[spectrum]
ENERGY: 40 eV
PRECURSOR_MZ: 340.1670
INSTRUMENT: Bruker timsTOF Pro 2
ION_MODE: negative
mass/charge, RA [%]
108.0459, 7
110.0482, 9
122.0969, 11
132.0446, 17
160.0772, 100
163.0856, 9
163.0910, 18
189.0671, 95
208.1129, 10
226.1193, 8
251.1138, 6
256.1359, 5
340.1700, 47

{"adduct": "[M-H]-", "precursor_ion": "C19H22N3O3-", "formula": "C19H23N3O3", "rdbe": "10", "groups": "amide, benzene ring", "name": "N-[(3-methyl-1,2,4-oxadiazol-5-yl)(oxan-4-yl)methyl]-2,3-dihydro-1H-indene-5-carboxamide", "smiles": "Cc1noc(C(NC(=O)c2ccc3c(c2)CCC3)C2CCOCC2)n1"}
